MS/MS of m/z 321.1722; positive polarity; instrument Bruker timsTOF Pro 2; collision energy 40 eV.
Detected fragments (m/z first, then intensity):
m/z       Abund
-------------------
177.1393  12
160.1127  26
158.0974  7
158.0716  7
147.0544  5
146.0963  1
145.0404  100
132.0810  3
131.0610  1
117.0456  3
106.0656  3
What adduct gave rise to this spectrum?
[M+H]+
Formula:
C19H20N4O
Please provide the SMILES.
O=C(NCC1CCN(c2ccccc2)C1)c1c[nH]c2cccnc12
